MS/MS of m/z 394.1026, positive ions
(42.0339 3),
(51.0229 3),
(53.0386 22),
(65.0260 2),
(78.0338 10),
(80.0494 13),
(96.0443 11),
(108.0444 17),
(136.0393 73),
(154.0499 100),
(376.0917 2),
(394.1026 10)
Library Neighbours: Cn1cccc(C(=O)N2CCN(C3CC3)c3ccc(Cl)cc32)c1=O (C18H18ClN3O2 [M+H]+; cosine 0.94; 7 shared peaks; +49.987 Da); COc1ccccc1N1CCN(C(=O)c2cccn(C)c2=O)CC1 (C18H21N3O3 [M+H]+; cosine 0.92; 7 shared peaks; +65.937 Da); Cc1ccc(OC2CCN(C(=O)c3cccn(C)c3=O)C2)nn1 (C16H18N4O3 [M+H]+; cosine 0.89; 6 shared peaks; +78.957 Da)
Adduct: [M+H]+
Formula: C21H16FN3O2S
Precursor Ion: C21H17FN3O2S+
Smiles: Cc1cc(-c2nc3cc(F)ccc3s2)ccc1NC(=O)c1cccn(C)c1=O
Instrument: Orbitrap ID-X, MSn scans merged into one pseudo-MS2
Collision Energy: stepped or merged NCE 20/30/40/60
